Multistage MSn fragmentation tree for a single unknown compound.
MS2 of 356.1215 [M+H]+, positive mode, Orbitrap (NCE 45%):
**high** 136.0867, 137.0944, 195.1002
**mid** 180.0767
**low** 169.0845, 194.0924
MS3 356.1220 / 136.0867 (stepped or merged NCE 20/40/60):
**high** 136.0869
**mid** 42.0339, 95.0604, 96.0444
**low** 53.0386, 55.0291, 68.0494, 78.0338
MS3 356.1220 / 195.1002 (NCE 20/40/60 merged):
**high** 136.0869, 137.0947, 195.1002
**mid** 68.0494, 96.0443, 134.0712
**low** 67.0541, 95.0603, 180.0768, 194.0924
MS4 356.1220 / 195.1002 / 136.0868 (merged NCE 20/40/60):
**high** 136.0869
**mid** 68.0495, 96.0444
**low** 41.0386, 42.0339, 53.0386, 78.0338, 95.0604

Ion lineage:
C16H17F3N3O3+, minus C9H7F3O3 gives C7H10N3+
C16H17F3N3O3+, minus C7H4F3O gives C9H13N3O2+, minus C2H3O2 gives C7H10N3+
Formula	C16H16F3N3O3
Smiles	COC(=O)C1CCc2nnc(COc3cccc(C(F)(F)F)c3)n2C1
